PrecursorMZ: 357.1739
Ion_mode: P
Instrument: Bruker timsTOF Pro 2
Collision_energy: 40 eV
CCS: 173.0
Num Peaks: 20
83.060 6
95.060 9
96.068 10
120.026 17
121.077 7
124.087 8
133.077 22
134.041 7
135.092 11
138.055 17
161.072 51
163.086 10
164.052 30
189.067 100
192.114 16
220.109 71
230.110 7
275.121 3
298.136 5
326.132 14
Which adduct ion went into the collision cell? [M+H]+
Empirical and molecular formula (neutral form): C16H22F2N4O3
Give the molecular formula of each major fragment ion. 164.052 C6H8F2NO2+; 138.055 C7H8NO2+; 120.026 C4H4F2NO+
What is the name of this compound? (5S,6S)-5-(6,6-difluoro-1,4-oxazepane-4-carbonyl)-1-methyl-6-(1-methyl-1H-imidazol-2-yl)piperidin-2-one
Enter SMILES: CN1C(=O)CCC(C(=O)N2CCOCC(F)(F)C2)C1c1nccn1C
